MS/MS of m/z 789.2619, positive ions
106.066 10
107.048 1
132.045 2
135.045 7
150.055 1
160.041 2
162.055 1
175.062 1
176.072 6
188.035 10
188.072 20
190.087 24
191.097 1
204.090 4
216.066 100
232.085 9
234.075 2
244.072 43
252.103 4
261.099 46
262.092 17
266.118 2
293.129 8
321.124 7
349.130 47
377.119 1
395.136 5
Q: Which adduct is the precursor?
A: [2M+H]+
Q: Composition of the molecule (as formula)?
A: C20H18N4O5
Q: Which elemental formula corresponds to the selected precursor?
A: C40H37N8O10+
Q: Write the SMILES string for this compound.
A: Cc1c(C(=O)NC(C(=O)O)c2ccccc2)nnn1-c1ccc2c(c1)OCCO2
Q: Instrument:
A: Bruker timsTOF Pro 2
Q: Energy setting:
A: 60 eV
Q: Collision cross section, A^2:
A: 285.4
